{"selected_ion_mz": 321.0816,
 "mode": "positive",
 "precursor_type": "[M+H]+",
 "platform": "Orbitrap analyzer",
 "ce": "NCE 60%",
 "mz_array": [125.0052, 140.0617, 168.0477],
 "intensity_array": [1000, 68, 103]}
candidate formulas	C14H13FN4O2S (0.0 ppm), C8H12F4N4O5 (-0.2 ppm), C11H17ClF4N2S (+1.9 ppm), C13H17FO6S (+4.2 ppm), C12H20Cl2F2O3 (-4.5 ppm); 38 CHNOPSFCl formulas within 5 ppm
formula	C14H13FN4O2S
precursor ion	C14H14FN4O2S+
name	1-(5-fluoropyrimidin-2-yl)-4-(4-methylthiophene-2-carbonyl)piperazin-2-one
smiles	Cc1csc(C(=O)N2CCN(c3ncc(F)cn3)C(=O)C2)c1
